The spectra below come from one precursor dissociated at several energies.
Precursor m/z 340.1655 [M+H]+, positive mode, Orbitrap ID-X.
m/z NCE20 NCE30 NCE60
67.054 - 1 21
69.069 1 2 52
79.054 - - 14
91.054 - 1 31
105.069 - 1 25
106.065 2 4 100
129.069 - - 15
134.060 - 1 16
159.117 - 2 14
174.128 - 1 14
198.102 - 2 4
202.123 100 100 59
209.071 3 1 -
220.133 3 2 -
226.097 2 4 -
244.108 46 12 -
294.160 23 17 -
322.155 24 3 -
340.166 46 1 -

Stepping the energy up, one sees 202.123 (C13H16NO+) lose its lead to 106.065 (C7H8N+).
{"formula": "C19H21N3O3", "smiles": "c1ccc(NCc2cccc(NC(=O)C3CCCC3)c2)nc1C(=O)O"}
